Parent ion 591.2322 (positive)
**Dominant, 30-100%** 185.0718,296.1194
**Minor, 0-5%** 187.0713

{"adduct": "[2M+H]+", "formula": "C17H14FN3O", "fragments": "296.1194 C17H15FN3O+", "instrument": "Bruker timsTOF Pro 2", "collision_energy": "20/40/60 eV combined", "ccs": "257.3"}
